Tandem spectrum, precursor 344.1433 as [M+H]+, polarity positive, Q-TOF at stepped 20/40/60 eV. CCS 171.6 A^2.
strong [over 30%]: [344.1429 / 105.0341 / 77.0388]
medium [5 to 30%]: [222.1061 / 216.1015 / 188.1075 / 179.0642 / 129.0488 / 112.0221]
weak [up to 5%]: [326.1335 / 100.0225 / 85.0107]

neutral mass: 343.1354
fragments: 222.1061 C11H16N3S+; 216.1015 C13H14NO2+; 188.1075 C12H14NO+; 179.0642 C9H11N2S+; 129.0488 C5H9N2S+; 112.0221 C5H6NS+; 105.0341 C7H5O+; 77.0388 C6H5+
formula: C18H21N3O2S
smiles: O=C(NCCc1cscn1)C1CCN(C(=O)c2ccccc2)CC1
